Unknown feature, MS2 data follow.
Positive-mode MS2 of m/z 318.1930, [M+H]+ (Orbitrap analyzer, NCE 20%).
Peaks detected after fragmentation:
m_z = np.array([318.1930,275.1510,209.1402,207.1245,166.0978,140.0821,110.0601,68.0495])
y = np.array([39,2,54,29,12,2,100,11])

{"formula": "C16H23N5O2", "smiles": "Cc1onc(C)c1CN1CCN(c2nc(C)cc(OC)n2)CC1"}
